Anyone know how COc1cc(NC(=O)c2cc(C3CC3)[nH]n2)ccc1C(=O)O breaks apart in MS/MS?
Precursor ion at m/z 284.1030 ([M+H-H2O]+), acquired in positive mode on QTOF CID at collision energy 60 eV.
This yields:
77.0386 100 C6H5+
79.0424 26 C5H5N+
79.0527 4 C6H7+
80.0252 5 C3H2N3+
80.0504 3
90.0336 5 C6H4N+
92.0503 9 C6H6N+
94.0646 3 C6H8N+
107.0366 33 C6H5NO+
108.0210 10 C4H2N3O+
135.0552 40 C7H7N2O+
150.0546 8 C8H8NO2+
